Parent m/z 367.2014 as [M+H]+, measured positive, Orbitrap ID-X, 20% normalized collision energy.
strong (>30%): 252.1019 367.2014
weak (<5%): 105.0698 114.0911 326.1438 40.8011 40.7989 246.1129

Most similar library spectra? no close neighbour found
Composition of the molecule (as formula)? C22H26N2O3
Which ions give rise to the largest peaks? 252.1019 C16H14NO2+, 105.0698 C8H9+
Suggested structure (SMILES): COCC1CCN(C(=O)c2ccc(C(=O)NCc3cccc(C)c3)cc2)C1
